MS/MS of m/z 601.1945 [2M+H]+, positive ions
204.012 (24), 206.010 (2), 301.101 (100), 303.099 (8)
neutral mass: 300.0932
formula: C16H16N2O2S
groups: amide; benzene ring; piperidine; pyrrolidine; thiazole
name: 2-[3-(1,3-thiazol-2-yloxy)benzoyl]-2-azabicyclo[2.2.1]heptane
smiles: O=C(c1cccc(Oc2nccs2)c1)N1CC2CCC1C2
instrument: Bruker timsTOF Pro 2
collision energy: 20/40/60 eV combined
ccs: 233.8
